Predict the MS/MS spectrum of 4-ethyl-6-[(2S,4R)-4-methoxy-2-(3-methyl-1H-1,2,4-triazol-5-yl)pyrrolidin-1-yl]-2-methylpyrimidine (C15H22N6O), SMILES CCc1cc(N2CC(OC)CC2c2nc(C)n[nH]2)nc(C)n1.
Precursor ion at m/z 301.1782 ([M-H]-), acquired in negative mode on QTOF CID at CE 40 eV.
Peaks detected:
strong (>30%): 136.0885
medium (5-30%): 108.0567 121.0644
weak (<5%): 95.0495 120.0557 132.0547 134.0729 152.0838
